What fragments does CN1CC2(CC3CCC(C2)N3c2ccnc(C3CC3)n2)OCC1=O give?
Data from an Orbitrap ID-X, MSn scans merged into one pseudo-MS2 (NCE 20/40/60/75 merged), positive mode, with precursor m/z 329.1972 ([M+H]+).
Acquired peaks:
abundant (> 30 %): 329.197 [C18H25N4O2+]
less abundant (5–30 %): 136.087 [C7H10N3+],202.134 [C12H16N3+],69.045,105.070 [C8H9+],162.102 [C9H12N3+],42.034 [C2H4N+]
low abundance (≤ 5 %): 68.049 [C4H6N+],79.054 [C6H7+],135.092 [C8H11N2+],51.023 [C4H3+],67.054 [C5H7+],126.055 [C6H8NO2+],77.038 [C6H5+],98.060 [C5H8NO+],119.060 [C7H7N2+]
